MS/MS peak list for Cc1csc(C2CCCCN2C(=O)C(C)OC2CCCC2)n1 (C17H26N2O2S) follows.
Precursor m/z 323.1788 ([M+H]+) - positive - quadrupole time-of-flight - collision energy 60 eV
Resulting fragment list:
**>30%** 84.081 100.022 112.022 166.069 137.030 138.037
**5-30%** 150.038 151.045 95.086 114.037 110.096 152.053 126.038 164.053 70.065 140.053
CCS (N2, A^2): 175.2
